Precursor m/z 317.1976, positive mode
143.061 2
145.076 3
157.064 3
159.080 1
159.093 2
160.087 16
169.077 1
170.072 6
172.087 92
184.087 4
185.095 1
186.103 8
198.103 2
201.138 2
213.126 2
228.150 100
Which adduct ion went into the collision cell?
[M+H]+
What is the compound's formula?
C17H24N4O2
Molecular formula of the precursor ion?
C17H25N4O2+
Inferred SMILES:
Cc1cccc2ncnc(NC(CC(C)C)C(=O)NCCO)c12
Instrument:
Bruker timsTOF Pro 2
CE:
40 eV
Collision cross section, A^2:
179.2
